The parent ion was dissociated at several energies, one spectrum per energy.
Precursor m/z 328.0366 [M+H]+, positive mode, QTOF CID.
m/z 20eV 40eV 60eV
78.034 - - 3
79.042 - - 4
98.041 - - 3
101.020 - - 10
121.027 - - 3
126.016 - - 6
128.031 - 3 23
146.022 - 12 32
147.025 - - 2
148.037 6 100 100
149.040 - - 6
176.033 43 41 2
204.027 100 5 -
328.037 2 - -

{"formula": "C13H8F3N3O2S", "smiles": "O=c1ccc(C(F)(F)F)cn1Cc1nc(-c2ccsc2)no1"}
